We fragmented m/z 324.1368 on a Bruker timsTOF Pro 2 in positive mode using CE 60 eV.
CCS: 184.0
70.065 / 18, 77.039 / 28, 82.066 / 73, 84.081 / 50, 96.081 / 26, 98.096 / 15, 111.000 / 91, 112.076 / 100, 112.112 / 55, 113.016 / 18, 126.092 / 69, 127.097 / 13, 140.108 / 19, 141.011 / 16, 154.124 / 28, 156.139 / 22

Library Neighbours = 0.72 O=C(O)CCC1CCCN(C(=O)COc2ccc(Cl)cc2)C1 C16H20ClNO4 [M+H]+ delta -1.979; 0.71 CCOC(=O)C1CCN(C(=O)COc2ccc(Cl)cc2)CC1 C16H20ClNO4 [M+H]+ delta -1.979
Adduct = [M+H]+
Formula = C17H22ClNO3
Precursor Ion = C17H23ClNO3+
Smiles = O=C(COc1ccc(Cl)cc1)N1CCC(C2CCOC2)CC1
